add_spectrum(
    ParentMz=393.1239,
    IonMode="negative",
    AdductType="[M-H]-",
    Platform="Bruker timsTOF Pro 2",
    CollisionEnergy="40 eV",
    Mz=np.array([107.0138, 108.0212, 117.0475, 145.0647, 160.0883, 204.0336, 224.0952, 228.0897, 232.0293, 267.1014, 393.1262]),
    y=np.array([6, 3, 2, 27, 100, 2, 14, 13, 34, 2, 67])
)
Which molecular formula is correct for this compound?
C20H19ClN6O
Structure, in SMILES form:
n1c(C)c2c(C(=O)Nc3ccnn3Cc3cccc(Cl)c3)cc(C)nc2n1C
